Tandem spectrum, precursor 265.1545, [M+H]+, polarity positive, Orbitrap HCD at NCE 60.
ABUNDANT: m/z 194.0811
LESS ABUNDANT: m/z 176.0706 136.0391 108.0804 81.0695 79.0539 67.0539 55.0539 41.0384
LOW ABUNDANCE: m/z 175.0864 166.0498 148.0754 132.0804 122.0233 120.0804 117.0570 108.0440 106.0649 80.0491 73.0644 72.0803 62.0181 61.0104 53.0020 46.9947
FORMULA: C14H20N2O3
SMILES: C(=O)(NC(C)(C)CO)c1cn(C2CC2)c(C)cc1=O
